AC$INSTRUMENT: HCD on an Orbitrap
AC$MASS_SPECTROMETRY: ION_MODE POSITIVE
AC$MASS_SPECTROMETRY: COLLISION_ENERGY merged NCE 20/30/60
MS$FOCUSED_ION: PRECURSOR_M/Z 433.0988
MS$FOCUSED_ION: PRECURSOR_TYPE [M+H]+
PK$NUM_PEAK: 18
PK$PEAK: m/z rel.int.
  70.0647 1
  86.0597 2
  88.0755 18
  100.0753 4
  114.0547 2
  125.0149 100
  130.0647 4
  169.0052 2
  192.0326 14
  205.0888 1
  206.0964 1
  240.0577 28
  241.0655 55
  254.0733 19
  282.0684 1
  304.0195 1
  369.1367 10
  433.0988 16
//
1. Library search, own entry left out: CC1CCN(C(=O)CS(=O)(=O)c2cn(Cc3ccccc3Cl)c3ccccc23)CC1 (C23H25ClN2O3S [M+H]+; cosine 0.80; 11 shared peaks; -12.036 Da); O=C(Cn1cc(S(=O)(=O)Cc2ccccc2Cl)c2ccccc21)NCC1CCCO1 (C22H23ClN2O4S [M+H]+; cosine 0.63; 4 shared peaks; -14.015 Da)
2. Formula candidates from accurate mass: C20H13FN8OS (-0.4 ppm), C12H23ClFN6O4PS (+0.8 ppm), C21H21ClN2O4S (+1.1 ppm); 151 CHNOPSFCl formulas within 5 ppm
3. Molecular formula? C21H21ClN2O4S
4. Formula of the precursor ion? C21H22ClN2O4S+
5. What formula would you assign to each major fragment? 240.0577 C15H11ClN+, 192.0326 C6H10NO4S+, 125.0149 C7H6Cl+, 100.0753 C5H10NO+, 88.0755 C4H10NO+
6. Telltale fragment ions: 125.0149 = chlorobenzyl, 100.0753 = methylene-morpholinium
7. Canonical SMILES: O=C(CS(=O)(=O)c1cn(Cc2ccc(Cl)cc2)c2ccccc12)N1CCOCC1
